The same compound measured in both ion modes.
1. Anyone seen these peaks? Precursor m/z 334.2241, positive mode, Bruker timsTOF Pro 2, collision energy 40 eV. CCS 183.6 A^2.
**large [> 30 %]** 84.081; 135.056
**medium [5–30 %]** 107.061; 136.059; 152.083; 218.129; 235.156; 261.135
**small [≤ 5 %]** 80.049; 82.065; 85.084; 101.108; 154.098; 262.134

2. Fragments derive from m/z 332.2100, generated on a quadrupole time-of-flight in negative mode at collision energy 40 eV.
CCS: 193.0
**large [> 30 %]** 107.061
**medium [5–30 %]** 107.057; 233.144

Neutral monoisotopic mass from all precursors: 333.2168 from 334.2241 as [M+H]+; 333.2173 from 332.2100 as [M-H]-.
Best-fit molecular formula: C17H27N5O2. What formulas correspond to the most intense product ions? from the [M+H]+ precursor, 235.156 C12H19N4O+, 152.083 C7H10N3O+, 135.056 C7H7N2O+, 107.061 C6H7N2+, 84.081 C5H10N+. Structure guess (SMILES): CCc1ncncc1C(=O)NC1CCN(C(=O)NC(C)(C)C)CC1. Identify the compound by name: N-[1-(tert-butylcarbamoyl)piperidin-4-yl]-4-ethylpyrimidine-5-carboxamide.
